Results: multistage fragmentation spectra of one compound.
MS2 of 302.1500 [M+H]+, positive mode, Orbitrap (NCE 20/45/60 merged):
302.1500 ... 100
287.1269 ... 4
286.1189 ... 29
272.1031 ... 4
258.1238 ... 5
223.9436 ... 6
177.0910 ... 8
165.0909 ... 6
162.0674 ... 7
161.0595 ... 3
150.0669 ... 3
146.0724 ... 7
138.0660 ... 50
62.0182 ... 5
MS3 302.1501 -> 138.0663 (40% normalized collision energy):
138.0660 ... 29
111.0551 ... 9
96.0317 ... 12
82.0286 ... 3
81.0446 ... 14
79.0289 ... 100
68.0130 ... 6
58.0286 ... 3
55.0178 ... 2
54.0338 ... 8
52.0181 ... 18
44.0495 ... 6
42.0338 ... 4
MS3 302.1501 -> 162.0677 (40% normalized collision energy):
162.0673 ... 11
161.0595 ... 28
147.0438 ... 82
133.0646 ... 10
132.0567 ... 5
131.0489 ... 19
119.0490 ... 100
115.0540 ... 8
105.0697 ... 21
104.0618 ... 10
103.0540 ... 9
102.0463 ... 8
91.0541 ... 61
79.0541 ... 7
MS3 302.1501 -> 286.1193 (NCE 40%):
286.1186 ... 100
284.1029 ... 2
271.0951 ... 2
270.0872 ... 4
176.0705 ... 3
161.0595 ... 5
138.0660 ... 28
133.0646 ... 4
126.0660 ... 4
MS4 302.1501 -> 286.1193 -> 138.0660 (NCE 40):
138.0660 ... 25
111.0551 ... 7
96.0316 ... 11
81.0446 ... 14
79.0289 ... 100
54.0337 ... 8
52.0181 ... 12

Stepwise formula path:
C16H20N3O3+ -(C10H12O2)-> C6H8N3O+
C16H20N3O3+ -(C6H10N3O)-> C10H10O2+
C16H20N3O3+ -(CH4)-> C15H16N3O3+ -(C9H8O2)-> C6H8N3O+
1. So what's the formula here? C16H19N3O3
2. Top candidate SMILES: COc1cc(N2CCc3cc(OC)c(OC)cc3C2)ncn1
